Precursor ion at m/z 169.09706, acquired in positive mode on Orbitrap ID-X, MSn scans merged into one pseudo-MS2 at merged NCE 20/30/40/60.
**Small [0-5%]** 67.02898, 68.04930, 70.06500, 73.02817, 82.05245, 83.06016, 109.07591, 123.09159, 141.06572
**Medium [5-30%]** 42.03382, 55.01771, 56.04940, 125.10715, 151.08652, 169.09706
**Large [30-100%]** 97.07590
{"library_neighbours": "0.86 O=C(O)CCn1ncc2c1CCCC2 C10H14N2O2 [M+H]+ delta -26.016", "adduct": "[M+H]+", "neutral_mass": "168.0899", "candidate_formulas": "C8H12N2O2 (-0.6 ppm)", "formula": "C8H12N2O2", "fragments": "151.08652 C8H11N2O+, 141.06572 C6H9N2O2+, 125.10715 C7H13N2+, 109.07591 C6H9N2+, 97.07590 C5H9N2+, 73.02817 C3H5O2+, 55.01771 C3H3O+", "rdbe": "4", "smiles": "c1(C)cc(C)nn1CCC(=O)O"}
